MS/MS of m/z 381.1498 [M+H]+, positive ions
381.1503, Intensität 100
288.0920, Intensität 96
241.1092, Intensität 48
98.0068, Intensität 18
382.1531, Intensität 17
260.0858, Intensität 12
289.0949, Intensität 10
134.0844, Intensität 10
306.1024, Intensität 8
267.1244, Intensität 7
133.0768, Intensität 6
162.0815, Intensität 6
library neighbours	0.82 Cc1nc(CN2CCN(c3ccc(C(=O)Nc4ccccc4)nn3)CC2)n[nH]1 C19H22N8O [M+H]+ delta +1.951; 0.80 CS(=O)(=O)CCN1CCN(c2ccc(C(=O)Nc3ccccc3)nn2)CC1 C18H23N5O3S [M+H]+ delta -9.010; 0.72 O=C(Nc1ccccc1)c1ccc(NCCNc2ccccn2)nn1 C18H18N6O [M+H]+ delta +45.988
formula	C19H20N6OS
groups	amide, tertiary amine, benzene ring, piperazine, thiazole
name	N-phenyl-6-{4-[(1,3-thiazol-4-yl)methyl]piperazin-1-yl}pyridazine-3-carboxamide
smiles	O=C(Nc1ccccc1)c1ccc(N2CCN(Cc3cscn3)CC2)nn1
instrument	Bruker timsTOF Pro 2
collision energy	stepped 20/40/60 eV
ccs	202.1
